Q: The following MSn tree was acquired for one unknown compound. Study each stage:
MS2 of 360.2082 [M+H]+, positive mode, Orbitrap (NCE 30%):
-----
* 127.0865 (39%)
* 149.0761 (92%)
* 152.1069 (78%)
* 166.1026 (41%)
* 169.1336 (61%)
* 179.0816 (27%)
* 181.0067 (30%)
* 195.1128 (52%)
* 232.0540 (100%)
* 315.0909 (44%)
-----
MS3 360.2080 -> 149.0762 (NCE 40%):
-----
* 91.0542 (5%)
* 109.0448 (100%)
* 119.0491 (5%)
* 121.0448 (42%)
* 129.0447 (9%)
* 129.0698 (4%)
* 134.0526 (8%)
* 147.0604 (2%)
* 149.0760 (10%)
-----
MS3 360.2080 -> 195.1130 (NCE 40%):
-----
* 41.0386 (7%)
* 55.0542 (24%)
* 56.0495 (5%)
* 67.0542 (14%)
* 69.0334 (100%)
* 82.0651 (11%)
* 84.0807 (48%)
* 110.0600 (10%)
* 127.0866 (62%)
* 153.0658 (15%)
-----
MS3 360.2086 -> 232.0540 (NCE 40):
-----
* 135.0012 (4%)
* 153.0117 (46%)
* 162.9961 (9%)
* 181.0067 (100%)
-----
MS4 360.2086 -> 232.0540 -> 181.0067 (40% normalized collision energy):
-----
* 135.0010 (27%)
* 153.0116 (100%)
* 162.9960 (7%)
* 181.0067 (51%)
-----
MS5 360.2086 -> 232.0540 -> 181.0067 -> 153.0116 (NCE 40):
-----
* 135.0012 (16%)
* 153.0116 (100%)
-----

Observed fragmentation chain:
C20H27FN3O2+ -(C10H17N3O2)-> C10H10F+
C20H27FN3O2+ -(C10H12FN)-> C10H15N2O2+
Which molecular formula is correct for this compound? C20H26FN3O2
SMILES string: N(C(=O)NCC1(c2ccc(F)cc2)CC1)C1CCN(C(=O)C2CC2)CC1
